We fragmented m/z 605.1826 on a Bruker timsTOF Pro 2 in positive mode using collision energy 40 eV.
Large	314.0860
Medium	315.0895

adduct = [2M+Na]+
neutral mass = 291.0963
formula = C12H21NO3S2
